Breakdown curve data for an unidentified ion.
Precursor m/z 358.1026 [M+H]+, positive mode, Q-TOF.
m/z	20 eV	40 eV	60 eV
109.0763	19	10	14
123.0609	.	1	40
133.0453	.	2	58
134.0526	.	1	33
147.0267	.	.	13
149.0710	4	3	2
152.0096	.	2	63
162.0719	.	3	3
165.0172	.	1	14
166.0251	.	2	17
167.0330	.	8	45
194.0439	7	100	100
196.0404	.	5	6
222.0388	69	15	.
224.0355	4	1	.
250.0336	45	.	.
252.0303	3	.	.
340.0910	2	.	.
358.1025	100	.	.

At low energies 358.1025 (C18H17FN3O2S+) dominates the spectrum; 194.0439 (C10H9FNS+) does so at high energies.
Proposed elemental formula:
C18H16FN3O2S
Elucidated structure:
Cc1cccnc1NC(=O)Cn1c(-c2ccc(F)cc2)c(C)sc1=O
Can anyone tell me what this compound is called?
2-[4-(4-fluorophenyl)-5-methyl-2-oxo-2,3-dihydro-1,3-thiazol-3-yl]-N-(3-methylpyridin-2-yl)acetamide
